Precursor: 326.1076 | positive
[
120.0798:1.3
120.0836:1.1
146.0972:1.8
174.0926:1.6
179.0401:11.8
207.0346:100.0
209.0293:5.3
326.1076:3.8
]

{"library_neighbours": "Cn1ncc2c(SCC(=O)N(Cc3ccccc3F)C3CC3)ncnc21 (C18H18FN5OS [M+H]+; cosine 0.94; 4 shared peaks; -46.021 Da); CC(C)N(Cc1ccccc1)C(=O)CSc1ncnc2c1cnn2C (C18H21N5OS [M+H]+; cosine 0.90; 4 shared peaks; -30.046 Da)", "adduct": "[M+H]+", "formula": "C16H15N5OS", "fragments": "207.0346 C8H7N4OS+; 179.0401 C7H7N4S+", "smiles": "CC(Sc1ncnc2[nH]cnc12)C(=O)N1CCc2ccccc21", "instrument": "Bruker timsTOF Pro 2", "collision_energy": "20 eV", "ccs": "176.8"}
